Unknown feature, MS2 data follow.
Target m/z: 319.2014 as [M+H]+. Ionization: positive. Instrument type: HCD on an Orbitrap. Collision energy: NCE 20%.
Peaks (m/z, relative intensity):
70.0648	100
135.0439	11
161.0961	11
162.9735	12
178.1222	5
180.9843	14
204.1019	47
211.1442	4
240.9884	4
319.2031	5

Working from [M+H]+: M = 319.2014 - 1.0073 = 318.1941 Da.
Formula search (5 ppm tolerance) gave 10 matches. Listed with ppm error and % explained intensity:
C18H26N2O3 -0.7 ppm, 86%
C13H27ClN6O +2.0 ppm, 78%
C12H27N6O2P +2.6 ppm, 53%
C11H26N8OS -2.8 ppm, 75%
C11H23FN8O2 +4.2 ppm, 75%
Top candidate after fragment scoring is C18H26N2O3 at -0.7 ppm with RDBE 7.
Product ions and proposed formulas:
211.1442 C11H19N2O2+, loss of C7H8O
204.1019 C12H14NO2+, loss of C6H13NO
178.1222 C11H16NO+, loss of C7H11NO2
161.0961 C11H13O+, loss of C7H14N2O2
70.0648 C4H8N+, loss of C14H19NO3; pyrrolinium (proline/pyrrolidine immonium)
Match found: C18H26N2O3 / COc1ccc(C2CCCN2C(=O)NCC2CCOCC2)cc1
